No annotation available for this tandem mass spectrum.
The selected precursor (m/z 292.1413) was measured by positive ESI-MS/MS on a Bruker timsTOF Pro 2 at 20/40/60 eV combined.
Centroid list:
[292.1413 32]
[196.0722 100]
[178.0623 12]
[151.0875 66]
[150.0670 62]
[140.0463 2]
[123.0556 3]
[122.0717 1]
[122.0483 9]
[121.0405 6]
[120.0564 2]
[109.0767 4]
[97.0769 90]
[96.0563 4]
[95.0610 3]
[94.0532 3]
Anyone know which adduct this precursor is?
[M+H]+
Molecular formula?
C13H17N5O3
Substance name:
2-{4-[3-(3,5-dimethyl-1H-pyrazol-1-yl)propanamido]-1H-pyrazol-1-yl}acetic acid
Deduced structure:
n1cc(NC(=O)CCn2nc(C)cc2C)cn1CC(=O)O
